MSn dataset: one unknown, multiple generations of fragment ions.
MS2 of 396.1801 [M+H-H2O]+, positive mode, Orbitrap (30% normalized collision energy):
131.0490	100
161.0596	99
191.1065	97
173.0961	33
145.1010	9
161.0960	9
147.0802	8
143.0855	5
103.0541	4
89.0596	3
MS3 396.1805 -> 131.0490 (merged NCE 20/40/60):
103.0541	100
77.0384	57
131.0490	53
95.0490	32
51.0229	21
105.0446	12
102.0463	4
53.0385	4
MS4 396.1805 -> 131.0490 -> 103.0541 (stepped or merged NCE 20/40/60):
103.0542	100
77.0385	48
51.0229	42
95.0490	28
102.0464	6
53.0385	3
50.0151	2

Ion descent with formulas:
C23H26NO5+ -(C14H19NO4)-> C9H7O+ -(CO)-> C8H7+
FORMULA	C23H27NO6
SMILES	COc1ccccc1C1(C(=O)NCCC(O)c2ccc3c(c2)OCO3)CCOCC1
